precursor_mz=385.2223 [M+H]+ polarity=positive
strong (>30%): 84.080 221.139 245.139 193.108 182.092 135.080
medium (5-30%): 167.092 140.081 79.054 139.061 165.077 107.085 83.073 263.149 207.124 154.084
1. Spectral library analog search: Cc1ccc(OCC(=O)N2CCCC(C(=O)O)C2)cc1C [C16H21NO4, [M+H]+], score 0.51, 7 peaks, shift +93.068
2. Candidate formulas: C14H33FN6OS2 (+2.3 ppm), C21H28N4O3 (-2.9 ppm), C9H25F5N10O (+4.5 ppm), C18H37FO3S2 (-4.7 ppm); 32 CHNOPSFCl formulas within 5 ppm
3. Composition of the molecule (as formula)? C21H28N4O3
4. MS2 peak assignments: 245.139 C13H17N4O+, 221.139 C11H17N4O+, 84.080 C5H10N+
5. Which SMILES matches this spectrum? CCc1ccc(OCC(=O)Nc2cnn(CC)c(=O)c2N2CCCCC2)cc1
6. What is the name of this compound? N-[1-ETHYL-6-OXO-5-(PIPERIDIN-1-YL)-1,6-DIHYDROPYRIDAZIN-4-YL]-2-(4-ETHYLPHENOXY)ACETAMIDE
7. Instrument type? Orbitrap ID-X
8. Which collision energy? 60% (normalized)
